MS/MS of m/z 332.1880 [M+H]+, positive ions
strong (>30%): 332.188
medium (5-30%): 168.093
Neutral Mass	331.1808
Formula	C17H22FN5O
Fragments	168.093 C8H11FN3+
Smiles	Cc1nc(C)c(F)c(N2CCN(Cc3ccn(C)c(=O)c3)CC2)n1
Instrument	Orbitrap ID-X
Collision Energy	20% (normalized)
